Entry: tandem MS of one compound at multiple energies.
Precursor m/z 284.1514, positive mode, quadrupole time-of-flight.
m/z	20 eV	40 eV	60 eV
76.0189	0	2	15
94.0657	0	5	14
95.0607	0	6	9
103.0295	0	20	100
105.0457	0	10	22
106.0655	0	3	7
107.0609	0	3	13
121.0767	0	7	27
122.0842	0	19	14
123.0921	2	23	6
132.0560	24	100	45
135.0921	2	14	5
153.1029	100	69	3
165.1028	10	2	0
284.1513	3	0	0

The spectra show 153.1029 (C8H13N2O+) as the strongest signal at low energy, with 103.0295 (C6H3N2+) taking its place at high energy.
Precursor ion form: [M+H]+. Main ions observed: 165.1028 C9H13N2O+; 153.1029 C8H13N2O+; 135.0921 C8H11N2+; 132.0560 C7H6N3+; 123.0921 C7H11N2+; 122.0842 C7H10N2+; 121.0767 C7H9N2+; 107.0609 C6H7N2+. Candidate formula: C15H17N5O. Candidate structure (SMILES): Cn1nccc1C1OCCC1CNc1ccc(C#N)cn1. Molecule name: 6-({[(2R,3S)-2-(1-methyl-1H-pyrazol-5-yl)oxolan-3-yl]methyl}amino)pyridine-3-carbonitrile.
